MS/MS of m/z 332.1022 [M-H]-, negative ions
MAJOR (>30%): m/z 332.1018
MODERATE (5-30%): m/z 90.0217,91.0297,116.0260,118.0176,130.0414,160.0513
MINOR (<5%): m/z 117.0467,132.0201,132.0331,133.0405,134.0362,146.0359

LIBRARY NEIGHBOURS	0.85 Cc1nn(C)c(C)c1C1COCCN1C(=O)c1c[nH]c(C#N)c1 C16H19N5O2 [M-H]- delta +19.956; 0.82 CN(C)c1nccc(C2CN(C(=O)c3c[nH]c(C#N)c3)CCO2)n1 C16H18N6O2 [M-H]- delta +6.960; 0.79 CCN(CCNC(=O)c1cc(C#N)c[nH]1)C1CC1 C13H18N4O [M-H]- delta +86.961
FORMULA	C17H14F3N3O
FRAGMENTS	160.0513 C8H6N3O-; 146.0359 C7H4N3O-; 134.0362 C6H4N3O-; 132.0331 C7H4N2O-; 130.0414 C7H4N3-; 118.0176 C6H2N2O-; 91.0297 C5H3N2-; 90.0217 C5H2N2-
SMILES	C(F)(F)(F)c1cccc(C2CCN(C(=O)c3c[nH]c(C#N)c3)C2)c1
INSTRUMENT	Bruker timsTOF Pro 2
COLLISION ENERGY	40 eV
CCS	180.7
